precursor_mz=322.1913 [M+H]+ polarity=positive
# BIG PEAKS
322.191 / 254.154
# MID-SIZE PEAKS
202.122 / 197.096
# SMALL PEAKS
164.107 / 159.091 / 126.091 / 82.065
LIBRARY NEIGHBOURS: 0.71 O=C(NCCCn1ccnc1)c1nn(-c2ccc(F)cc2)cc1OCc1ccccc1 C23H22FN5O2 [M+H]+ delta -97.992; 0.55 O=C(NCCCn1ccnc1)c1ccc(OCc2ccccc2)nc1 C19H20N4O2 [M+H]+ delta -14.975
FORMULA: C20H23N3O
PRECURSOR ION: C20H24N3O+
FRAGMENTS: 254.154 C17H20NO+; 197.096 C14H13O+; 164.107 C10H14NO+
GROUPS: secondary amine, benzene ring, imidazole
SMILES: c1ccc(COc2cccc(CNCCCn3ccnc3)c2)cc1
INSTRUMENT: Orbitrap ID-X
COLLISION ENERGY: NCE 20%
